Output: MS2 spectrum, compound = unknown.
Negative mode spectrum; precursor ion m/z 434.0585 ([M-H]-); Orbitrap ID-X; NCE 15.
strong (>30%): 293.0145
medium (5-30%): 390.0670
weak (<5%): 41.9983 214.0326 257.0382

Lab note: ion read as [M-H]-, so M = 434.0585 + 1.0073 = 435.0658 Da.
Mass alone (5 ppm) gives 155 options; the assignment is C19H18ClN3O5S, error +0.5 ppm, RDBE 12.
Consistent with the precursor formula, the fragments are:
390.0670 C18H17ClN3O3S-, loss of carbon dioxide (CO2)
293.0145 C13H10ClN2O2S-, loss of C6H7NO3
Give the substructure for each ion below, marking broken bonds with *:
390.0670 *C1N2C(=O)C(NC(=O)c3c(-c4ccccc4Cl)noc3C)C2SC1(C)C
Chemical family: Organic acids and derivatives > Carboxylic acids and derivatives > Amino acids, peptides, and analogues
The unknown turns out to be cloxacillin; its formula is C19H18ClN3O5S and its SMILES is Cc1onc(-c2ccccc2Cl)c1C(=O)NC1C(=O)N2C1SC(C)(C)C2C(=O)O.
